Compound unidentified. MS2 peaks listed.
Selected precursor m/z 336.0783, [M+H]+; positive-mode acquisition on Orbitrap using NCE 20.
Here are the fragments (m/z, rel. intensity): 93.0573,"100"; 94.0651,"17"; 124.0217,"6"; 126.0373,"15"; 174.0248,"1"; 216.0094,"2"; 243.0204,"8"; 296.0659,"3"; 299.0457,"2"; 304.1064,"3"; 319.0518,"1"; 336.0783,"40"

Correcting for [M+H]+, the parent compound comes out at 336.0783 - 1.0073 = 335.0710 Da.
Neutral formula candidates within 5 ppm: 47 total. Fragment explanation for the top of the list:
C16H12F3N3S +1.9 ppm, 100%
C14H9N9S +2.6 ppm, 97%
C10H14FN5O5S +3.2 ppm, 98%
Equal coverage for C16H12F3N3S and C10H14FN5O5S in the MS/MS; the formula we report is C16H12F3N3S (+1.9 ppm, RDBE 11).
Fragment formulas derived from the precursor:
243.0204 C10H6F3N2S+, loss of C6H7N
126.0373 C6H8NS+, loss of C10H5F3N2
124.0217 C6H6NS+, loss of C10H7F3N2
94.0651 C6H8N+, loss of C10H5F3N2S
93.0573 C6H7N+, loss of C10H6F3N2S
Bond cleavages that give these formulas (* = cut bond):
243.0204 *SC(N)=C(C#N)c1ccccc1C(F)(F)F
126.0373 *Sc1ccc(N)cc1
124.0217 *Sc1ccc(N)cc1
94.0651 *c1ccc(N)cc1
Annotation: N#CC(=C(N)Sc1ccc(N)cc1)c1ccccc1C(F)(F)F, C16H12F3N3S
